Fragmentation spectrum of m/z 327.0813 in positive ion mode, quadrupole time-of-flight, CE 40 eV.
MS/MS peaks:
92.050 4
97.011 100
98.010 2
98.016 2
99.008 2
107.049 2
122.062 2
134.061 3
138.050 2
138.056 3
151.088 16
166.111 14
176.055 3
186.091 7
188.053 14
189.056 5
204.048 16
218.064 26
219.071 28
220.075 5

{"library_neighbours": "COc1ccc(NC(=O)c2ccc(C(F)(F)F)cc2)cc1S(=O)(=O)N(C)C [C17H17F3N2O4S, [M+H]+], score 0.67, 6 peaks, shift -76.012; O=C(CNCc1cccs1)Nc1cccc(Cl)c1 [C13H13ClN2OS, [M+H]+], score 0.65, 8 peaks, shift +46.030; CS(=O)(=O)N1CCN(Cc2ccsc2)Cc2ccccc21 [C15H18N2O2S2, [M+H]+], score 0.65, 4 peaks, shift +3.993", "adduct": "[M+H]+", "formula": "C14H18N2O3S2", "fragments": "219.071 C12H13NOS+, 218.064 C12H12NOS+, 204.048 C11H10NOS+, 188.053 C11H10NS+, 97.011 C5H5S+, 92.050 C6H6N+", "rdbe": "7", "smiles": "c1sccc1CNc1ccc(S(=O)(=O)N(C)C)c(OC)c1", "name": "2-methoxy-N,N-dimethyl-4-{[(thiophen-3-yl)methyl]amino}benzene-1-sulfonamide"}
